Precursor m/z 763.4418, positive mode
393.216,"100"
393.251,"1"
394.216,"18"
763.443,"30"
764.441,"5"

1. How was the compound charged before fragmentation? [2M+Na]+
2. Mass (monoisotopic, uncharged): 370.2256
3. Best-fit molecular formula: C22H30N2O3
4. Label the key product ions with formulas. 393.216 C22H30N2NaO3+
5. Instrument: Bruker timsTOF Pro 2
6. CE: 20 eV
7. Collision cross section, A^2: 280.4
